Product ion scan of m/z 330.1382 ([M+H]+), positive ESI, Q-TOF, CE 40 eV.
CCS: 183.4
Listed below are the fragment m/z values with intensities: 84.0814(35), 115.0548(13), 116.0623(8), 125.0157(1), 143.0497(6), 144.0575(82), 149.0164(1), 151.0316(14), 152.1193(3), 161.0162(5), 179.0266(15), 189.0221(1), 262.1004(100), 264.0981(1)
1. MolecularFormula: C18H20ClN3O
2. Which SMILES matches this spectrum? O=C(C1CC1c1cccc(Cl)c1)N1CCCC1Cn1cccn1
3. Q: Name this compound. 1-({1-[2-(3-chlorophenyl)cyclopropanecarbonyl]pyrrolidin-2-yl}methyl)-1H-pyrazole
